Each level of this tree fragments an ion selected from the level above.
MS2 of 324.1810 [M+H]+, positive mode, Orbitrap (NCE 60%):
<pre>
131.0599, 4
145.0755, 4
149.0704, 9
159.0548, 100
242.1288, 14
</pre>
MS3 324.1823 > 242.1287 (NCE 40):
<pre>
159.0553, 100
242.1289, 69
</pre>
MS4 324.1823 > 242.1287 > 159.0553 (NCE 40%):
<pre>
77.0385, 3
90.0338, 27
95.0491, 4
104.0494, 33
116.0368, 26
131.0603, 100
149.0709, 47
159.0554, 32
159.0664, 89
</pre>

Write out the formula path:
C18H22N5O+ -(C4H6N2)-> C14H16N3O+ -(C5H9N)-> C9H7N2O+
formula: C18H21N5O
smiles: Cc1nccn1CC1CCCN1C(=O)c1ccc2c(c1)ncn2C
